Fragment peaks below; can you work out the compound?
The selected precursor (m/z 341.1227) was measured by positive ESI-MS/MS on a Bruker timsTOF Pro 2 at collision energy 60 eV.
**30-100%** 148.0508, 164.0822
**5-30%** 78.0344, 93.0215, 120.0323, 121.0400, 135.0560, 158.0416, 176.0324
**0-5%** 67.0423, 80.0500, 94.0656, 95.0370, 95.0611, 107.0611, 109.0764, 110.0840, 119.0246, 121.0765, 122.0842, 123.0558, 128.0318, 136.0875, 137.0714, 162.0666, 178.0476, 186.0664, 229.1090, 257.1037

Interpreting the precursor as [M+H]+ gives M = 341.1227 - 1.0073, i.e. 340.1154 Da.
78 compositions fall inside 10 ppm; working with C15H15F3N4O2 (+2.1 ppm; RDBE 9).
Peak-by-peak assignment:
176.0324 C7H5F3NO+, loss of C8H11N3O
164.0822 C8H10N3O+, loss of C7H6F3NO
158.0416 C7H6F2NO+, loss of C8H10FN3O
148.0508 C7H6N3O+, loss of C8H10F3NO
136.0875 C7H10N3+, loss of C8H6F3NO2
121.0400 C6H5N2O+, loss of C9H11F3N2O
120.0323 C6H4N2O+, loss of C9H12F3N2O
109.0764 C6H9N2+, loss of C9H7F3N2O2
78.0344 C5H4N+, loss of C10H12F3N3O2
Spectrum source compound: CN(C)c1cncc(NC(=O)c2cccc(OCC(F)(F)F)n2)c1, C15H15F3N4O2.
